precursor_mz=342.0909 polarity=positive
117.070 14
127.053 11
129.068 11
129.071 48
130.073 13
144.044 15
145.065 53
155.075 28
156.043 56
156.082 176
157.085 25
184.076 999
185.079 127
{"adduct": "[M+H]+", "neutral_mass": "341.0834", "formula": "C17H15N3O3S", "name": "2-({[1-(prop-2-en-1-yl)-1H-indol-3-yl]formamido}methyl)-1,3-thiazole-4-carboxylic acid", "smiles": "C=CCn1cc(C(=O)NCc2nc(C(=O)O)cs2)c2ccccc21", "instrument": "Bruker timsTOF Pro 2", "collision_energy": "40 eV", "ccs": "181.4"}
